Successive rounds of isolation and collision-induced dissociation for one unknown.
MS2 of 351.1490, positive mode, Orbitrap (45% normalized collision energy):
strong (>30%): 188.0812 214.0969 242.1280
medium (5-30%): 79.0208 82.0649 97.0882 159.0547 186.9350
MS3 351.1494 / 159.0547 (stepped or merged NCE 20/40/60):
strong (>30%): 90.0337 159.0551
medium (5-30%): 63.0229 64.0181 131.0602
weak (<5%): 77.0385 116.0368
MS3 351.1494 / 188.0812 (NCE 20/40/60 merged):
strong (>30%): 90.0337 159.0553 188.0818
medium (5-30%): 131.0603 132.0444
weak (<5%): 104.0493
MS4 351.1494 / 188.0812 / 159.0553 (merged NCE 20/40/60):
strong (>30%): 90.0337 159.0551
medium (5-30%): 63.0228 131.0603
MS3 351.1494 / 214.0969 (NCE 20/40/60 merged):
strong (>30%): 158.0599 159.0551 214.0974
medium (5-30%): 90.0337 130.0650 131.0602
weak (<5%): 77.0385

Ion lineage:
C16H23N4O3S+, minus C6H13NO2S gives C10H10N3O+, minus CH3N gives C9H7N2O+
C16H23N4O3S+, minus C4H11NO2S gives C12H12N3O+
{"adduct": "[M+H]+", "formula": "C16H22N4O3S", "smiles": "CN(C1CCCN(c2nc3ccccc3c(=O)n2C)C1)S(C)(=O)=O"}
